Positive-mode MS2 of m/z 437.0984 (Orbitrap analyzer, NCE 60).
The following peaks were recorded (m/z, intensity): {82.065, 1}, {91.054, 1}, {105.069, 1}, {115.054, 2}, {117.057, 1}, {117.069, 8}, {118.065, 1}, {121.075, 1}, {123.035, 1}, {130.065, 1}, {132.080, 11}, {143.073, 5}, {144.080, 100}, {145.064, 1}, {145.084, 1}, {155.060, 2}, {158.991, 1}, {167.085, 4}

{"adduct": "[M+H]+", "neutral_mass": "436.0927", "fragments": "144.080 C10H10N+, 143.073 C10H9N+, 132.080 C9H10N+", "formula": "C20H21FN2O4S2", "smiles": "O=S1(=O)CC(NCCc2c[nH]c3ccccc23)C(S(=O)(=O)c2ccc(F)cc2)C1"}
